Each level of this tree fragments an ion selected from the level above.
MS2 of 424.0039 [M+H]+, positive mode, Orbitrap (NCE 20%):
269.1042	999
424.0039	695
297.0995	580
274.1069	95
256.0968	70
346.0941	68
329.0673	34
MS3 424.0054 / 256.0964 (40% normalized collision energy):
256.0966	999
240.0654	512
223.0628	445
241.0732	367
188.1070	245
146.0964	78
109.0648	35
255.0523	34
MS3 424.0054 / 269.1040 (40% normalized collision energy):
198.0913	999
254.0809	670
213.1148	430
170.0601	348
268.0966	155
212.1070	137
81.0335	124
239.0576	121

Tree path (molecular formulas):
C17H15INO4+, minus C2HIO gives C15H14NO3+
C17H15INO4+, minus CIO gives C16H15NO3+
- Which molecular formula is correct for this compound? C17H14INO4
- Which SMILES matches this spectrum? CC(C)c1cc2oc(=O)c(I)c(O)c2c(=O)n1-c1ccccc1
